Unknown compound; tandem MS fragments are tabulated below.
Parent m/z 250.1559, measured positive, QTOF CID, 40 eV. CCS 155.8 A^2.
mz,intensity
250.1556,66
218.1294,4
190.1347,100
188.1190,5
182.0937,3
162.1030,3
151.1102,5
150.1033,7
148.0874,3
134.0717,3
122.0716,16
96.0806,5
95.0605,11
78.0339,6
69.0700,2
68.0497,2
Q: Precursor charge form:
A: [M+H]+
Q: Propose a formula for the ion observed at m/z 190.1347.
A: C11H16N3+
Q: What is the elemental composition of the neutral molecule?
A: C13H19N3O2
Q: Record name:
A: methyl 3-cyclopentyl-5H,6H,7H,8H-[1,2,4]triazolo[4,3-a]pyridine-7-carboxylate
Q: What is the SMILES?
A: COC(=O)C1CCn2c(nnc2C2CCCC2)C1
